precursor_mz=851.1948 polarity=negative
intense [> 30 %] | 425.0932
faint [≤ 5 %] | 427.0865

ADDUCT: [2M-H]-
FORMULA: C20H18N4O5S
INSTRUMENT: Bruker timsTOF Pro 2
COLLISION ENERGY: 20 eV
CCS: 284.3
